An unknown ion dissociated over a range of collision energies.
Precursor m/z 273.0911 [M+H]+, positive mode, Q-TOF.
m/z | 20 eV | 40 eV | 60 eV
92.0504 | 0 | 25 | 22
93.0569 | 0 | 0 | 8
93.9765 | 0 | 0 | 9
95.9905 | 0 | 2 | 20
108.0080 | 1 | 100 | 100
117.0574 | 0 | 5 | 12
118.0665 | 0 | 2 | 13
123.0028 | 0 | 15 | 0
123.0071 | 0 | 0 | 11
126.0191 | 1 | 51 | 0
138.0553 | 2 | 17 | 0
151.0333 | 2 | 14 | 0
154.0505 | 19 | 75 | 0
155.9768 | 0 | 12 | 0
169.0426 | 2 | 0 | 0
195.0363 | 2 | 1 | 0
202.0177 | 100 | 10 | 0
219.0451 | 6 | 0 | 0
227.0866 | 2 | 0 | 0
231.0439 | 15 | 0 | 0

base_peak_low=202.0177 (C7H8NO4S+); base_peak_high=108.0080 (C5H2NO2+)
1. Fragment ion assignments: 231.0439 C8H11N2O4S+; 202.0177 C7H8NO4S+; 155.9768 C5H2NO3S+; 151.0333 C7H7N2S+; 138.0553 C7H8NO2+; 123.0028 C5H3N2S+; 108.0080 C5H2NO2+; 95.9905 C4H2NS+
2. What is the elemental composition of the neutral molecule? C11H16N2O4S
3. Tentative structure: CCn1cc(S(=O)(=O)NCC2CC2)cc1C(=O)O
